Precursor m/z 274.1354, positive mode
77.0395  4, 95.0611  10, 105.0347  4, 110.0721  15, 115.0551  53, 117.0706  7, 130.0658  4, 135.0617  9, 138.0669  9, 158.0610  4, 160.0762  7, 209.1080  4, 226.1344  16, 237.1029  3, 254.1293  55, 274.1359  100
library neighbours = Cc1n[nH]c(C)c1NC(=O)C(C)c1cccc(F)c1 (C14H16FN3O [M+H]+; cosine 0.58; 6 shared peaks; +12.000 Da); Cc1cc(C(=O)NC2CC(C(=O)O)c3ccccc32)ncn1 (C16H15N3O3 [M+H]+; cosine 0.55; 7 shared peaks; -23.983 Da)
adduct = [M+H]+
formula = C15H16FN3O
smiles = Cc1n[nH]c(C)c1NC(=O)C1CC1(F)c1ccccc1
name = N-(3,5-dimethyl-1H-pyrazol-4-yl)-2-fluoro-2-phenylcyclopropane-1-carboxamide
instrument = Bruker timsTOF Pro 2
collision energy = 20/40/60 eV combined
ccs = 169.2
